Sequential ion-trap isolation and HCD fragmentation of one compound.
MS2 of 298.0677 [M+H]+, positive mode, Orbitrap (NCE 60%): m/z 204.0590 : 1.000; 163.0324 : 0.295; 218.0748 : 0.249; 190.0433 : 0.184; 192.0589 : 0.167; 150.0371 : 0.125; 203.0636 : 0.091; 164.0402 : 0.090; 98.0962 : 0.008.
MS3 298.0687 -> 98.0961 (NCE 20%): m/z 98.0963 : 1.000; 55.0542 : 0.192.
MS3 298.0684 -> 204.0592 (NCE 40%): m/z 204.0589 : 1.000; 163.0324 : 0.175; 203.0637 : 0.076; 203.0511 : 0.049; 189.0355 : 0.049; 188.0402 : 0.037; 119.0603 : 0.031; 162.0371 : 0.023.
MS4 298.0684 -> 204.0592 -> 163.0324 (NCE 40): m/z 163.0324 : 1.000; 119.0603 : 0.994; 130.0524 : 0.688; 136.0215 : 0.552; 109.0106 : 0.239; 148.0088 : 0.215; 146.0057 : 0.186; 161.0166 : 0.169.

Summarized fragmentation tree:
C12H16N3O2S2+ -(C2H6O2S)-> C10H10N3S+ -(C2H3N)-> C8H7N2S+
1. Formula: C12H15N3O2S2
2. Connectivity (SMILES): Cc1nc(N2CC(S(C)(=O)=O)C2)c2c(C)csc2n1
